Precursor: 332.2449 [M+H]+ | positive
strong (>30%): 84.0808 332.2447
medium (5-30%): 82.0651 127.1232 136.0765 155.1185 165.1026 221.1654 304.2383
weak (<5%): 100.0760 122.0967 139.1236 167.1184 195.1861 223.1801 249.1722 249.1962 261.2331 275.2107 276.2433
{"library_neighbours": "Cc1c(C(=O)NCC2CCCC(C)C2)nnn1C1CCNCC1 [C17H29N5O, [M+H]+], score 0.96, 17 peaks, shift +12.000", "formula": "C18H29N5O", "smiles": "Cc1c(C(=O)NCCC2CC3CCC2C3)nnn1C1CCNCC1", "instrument": "Bruker timsTOF Pro 2", "collision_energy": "20 eV", "ccs": "201.1"}
